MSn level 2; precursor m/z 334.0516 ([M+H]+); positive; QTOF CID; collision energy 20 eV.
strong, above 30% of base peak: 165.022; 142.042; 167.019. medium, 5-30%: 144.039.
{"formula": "C16H13Cl2N3O", "smiles": "c1(C#N)c(Cl)cccc1NCC(=O)Nc1cccc(Cl)c1C"}
